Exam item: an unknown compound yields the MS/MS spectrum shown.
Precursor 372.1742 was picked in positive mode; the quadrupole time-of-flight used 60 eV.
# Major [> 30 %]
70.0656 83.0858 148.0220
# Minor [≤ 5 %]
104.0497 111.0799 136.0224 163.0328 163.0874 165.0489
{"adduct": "[M+H]+", "neutral_mass": "371.1667", "precursor_ion": "C20H26N3O2S+", "fragments": "148.0220 C8H6NS+, 83.0858 C6H11+, 70.0656 C4H8N+", "diagnostic_ions": "70.0656 = pyrrolinium (proline/pyrrolidine immonium)", "formula": "C20H25N3O2S", "rdbe": "10", "groups": "amide; benzene ring; pyrrolidine; thiazole", "name": "N-[(1,3-benzothiazol-2-yl)methyl]-1-cyclohexanecarbonylpyrrolidine-2-carboxamide", "smiles": "O=C(NCc1nc2ccccc2s1)C1CCCN1C(=O)C1CCCCC1"}
